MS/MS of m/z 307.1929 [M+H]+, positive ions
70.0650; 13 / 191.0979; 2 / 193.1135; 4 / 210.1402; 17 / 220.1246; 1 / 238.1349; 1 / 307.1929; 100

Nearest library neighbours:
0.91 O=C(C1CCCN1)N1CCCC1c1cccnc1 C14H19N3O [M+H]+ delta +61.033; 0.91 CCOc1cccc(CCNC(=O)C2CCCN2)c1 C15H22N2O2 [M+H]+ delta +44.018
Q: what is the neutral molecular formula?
C16H23FN4O
Which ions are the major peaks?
210.1402 C11H17FN3+; 193.1135 C11H14FN2+; 70.0650 C4H8N+
What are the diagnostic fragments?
70.0650 = pyrrolinium (proline/pyrrolidine immonium)
What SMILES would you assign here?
O=C(NCC1CCCN(c2ccc(F)cn2)C1)C1CCCN1
Which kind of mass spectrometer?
Orbitrap ID-X
Which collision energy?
NCE 20%
